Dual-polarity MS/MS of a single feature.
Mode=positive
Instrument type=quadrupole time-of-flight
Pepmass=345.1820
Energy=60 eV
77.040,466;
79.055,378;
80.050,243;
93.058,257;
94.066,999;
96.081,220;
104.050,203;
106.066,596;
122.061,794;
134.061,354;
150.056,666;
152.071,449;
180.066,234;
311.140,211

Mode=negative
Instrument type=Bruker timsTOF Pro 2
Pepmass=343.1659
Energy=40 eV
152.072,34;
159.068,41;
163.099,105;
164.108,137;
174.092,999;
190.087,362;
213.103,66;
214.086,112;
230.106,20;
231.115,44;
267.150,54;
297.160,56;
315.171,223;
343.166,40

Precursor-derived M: 344.1747 from 345.1820 as [M+H]+, 344.1732 from 343.1659 as [M-H]-.
- Empirical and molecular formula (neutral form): C19H24N2O4
- Assign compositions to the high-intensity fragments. from the [M+H]+ precursor, 150.056 C8H8NO2+; 122.061 C7H8NO+; 106.066 C7H8N+; 94.066 C6H8N+; 77.040 C6H5+
- Structural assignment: c1oc(C2CCOCC2)nc1C(=O)Nc1cccc(C(C)(C)C)c1O
